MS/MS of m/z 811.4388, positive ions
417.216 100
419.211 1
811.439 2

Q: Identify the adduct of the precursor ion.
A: [2M+Na]+
Q: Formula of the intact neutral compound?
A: C24H30N2O3
Q: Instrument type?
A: Bruker timsTOF Pro 2
Q: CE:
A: 20/40/60 eV combined
Q: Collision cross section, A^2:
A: 289.4
